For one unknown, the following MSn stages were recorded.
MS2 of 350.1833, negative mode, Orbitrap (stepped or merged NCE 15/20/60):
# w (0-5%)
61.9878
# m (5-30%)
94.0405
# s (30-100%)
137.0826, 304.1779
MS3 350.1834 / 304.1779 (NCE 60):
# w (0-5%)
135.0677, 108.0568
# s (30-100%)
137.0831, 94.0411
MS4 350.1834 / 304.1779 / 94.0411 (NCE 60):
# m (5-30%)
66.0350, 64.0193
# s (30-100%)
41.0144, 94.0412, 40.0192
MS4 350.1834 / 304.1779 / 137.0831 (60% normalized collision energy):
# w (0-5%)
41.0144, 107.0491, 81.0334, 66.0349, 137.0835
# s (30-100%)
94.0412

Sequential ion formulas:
C16H24N5O4-, minus CH2O2 gives C15H22N5O2-, minus C11H18N2O2 gives C4H4N3-
C16H24N5O4-, minus CH2O2 gives C15H22N5O2-, minus C9H13NO2 gives C6H9N4-
{"adduct": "[M+HCOO]-", "formula": "C15H23N5O2", "smiles": "CC(=O)NC1(C(=O)N2CCC(c3ncn[nH]3)C2)CCCCC1"}
